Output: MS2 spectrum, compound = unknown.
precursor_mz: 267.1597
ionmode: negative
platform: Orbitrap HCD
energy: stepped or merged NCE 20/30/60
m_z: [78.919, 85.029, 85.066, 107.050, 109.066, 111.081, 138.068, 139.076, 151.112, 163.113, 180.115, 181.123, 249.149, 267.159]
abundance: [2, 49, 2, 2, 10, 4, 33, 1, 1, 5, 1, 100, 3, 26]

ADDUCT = [M-H]-
NEUTRAL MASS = 268.1675
PRECURSOR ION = C15H23O4-
FORMULA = C15H24O4
NAME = Acoric acid
SMILES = CC(C)C(=O)C1(C(C)CC(=O)O)CCC(C)C(=O)C1
